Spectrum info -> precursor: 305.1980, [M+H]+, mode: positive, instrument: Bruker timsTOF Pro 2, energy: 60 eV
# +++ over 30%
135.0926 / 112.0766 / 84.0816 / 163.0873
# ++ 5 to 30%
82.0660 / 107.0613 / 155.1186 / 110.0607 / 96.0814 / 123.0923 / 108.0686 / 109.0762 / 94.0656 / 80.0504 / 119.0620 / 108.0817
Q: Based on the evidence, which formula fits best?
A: C16H24N4O2
Q: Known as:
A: N-methyl-1-[2-(4,5,6,7-tetrahydro-1H-1,3-benzodiazol-1-yl)acetyl]piperidine-3-carboxamide
Q: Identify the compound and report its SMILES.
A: C(=O)(NC)C1CCCN(C(=O)Cn2cnc3c2CCCC3)C1
